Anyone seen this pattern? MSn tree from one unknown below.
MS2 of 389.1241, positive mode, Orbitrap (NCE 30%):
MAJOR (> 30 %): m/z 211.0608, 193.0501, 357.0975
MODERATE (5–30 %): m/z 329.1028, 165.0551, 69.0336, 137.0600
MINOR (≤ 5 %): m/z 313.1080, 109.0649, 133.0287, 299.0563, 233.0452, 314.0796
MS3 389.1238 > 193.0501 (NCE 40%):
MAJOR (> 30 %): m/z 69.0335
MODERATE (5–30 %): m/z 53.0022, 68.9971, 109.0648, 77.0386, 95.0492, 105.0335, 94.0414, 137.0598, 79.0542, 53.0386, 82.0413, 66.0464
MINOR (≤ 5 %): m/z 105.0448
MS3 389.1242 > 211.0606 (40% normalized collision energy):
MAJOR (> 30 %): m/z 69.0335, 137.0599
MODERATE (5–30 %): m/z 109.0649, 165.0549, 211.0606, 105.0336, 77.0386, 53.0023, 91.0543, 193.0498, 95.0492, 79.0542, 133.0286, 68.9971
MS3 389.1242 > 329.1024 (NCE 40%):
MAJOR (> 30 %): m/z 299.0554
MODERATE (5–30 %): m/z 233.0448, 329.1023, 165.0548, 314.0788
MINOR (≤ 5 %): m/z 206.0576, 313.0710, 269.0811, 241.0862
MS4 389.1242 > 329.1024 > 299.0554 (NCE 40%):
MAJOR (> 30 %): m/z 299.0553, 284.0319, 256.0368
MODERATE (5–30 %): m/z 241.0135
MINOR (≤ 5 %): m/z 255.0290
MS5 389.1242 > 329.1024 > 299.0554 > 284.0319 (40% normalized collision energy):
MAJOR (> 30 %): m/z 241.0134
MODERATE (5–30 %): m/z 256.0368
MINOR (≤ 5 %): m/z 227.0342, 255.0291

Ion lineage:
C20H21O8+ -(C10H12O4)-> C10H9O4+
C20H21O8+ -(C10H10O3)-> C10H11O5+
C20H21O8+ -(C2H4O2)-> C18H17O6+ -(C2H6)-> C16H11O6+ -(CH3)-> C15H8O6+
Identify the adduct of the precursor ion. [M+H]+. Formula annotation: C20H20O8. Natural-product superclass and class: Polyketides; Cyclic polyketides. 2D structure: CC=Cc1occ(C(=O)c2c(OC)cc(OC)cc2C(=O)OC)c(=O)c1OC. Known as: 3-O-methylfunicone.
